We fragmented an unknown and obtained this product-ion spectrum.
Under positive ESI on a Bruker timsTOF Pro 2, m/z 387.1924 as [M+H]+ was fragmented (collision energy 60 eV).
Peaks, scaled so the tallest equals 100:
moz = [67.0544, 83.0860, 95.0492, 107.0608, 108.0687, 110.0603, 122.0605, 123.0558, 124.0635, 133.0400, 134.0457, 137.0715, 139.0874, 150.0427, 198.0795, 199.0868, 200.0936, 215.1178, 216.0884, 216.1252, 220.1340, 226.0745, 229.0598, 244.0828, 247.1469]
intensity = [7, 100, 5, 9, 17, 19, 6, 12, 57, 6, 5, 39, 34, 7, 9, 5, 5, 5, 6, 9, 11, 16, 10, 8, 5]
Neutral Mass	386.1842
Precursor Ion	C21H27N2O5+
Fragments	139.0874 C7H11N2O+, 137.0715 C7H9N2O+, 110.0603 C6H8NO+, 108.0687 C6H8N2+, 83.0860 C6H11+
Formula	C21H26N2O5
Rdbe	10
Groups	carboxylic acid, amide, methoxy, benzene ring
Smiles	COc1ccc(NC(=O)C2(C(=O)O)CC=CC2)cc1NC(=O)C1CCCCC1
